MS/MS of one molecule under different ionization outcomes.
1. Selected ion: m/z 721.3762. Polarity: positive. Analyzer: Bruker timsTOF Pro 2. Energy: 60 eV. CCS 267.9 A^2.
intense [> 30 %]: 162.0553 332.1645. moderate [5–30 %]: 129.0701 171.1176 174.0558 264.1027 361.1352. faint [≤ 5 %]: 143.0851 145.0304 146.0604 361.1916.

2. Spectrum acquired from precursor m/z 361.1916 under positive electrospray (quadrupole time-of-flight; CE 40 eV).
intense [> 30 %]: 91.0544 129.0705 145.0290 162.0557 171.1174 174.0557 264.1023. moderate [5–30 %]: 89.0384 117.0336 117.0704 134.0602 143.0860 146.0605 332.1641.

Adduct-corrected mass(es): 360.1845 from 721.3762 as [2M+H]+; 360.1843 from 361.1916 as [M+H]+.
Formula	C23H24N2O2
Fragments	from the [2M+H]+ precursor, 332.1645 C22H22NO2+, 264.1027 C17H14NO2+, 174.0558 C10H8NO2+, 171.1176 C13H15+, 162.0553 C9H8NO2+
Smiles	O=C1NCC(C(=O)N2CC(c3ccccc3)C3CCCC32)c2ccccc21
Name	4-{3-phenyl-octahydrocyclopenta[b]pyrrole-1-carbonyl}-1,2,3,4-tetrahydroisoquinolin-1-one
